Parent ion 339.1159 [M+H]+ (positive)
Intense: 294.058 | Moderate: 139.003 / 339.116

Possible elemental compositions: C11H19F5N2O2S (-0.3 ppm), C16H16F2N2O4 (+2.4 ppm), C13H20F2N2O4S (-7.6 ppm), C7H15F5N8S (+7.6 ppm); 82 CHNOPSFCl formulas within 10 ppm
Formula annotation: C16H16F2N2O4
Precursor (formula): C16H17F2N2O4+
Neutral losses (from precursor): C2H7N (dimethylamine or ethylamine) to 294.058
Structure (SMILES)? CN(C)C(CNC(=O)c1cc(C(=O)O)co1)c1c(F)cccc1F
Compound: 5-{[2-(2,6-difluorophenyl)-2-(dimethylamino)ethyl]carbamoyl}furan-3-carboxylic acid
Instrument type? Bruker timsTOF Pro 2
Which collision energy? 20 eV
CCS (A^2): 176.3
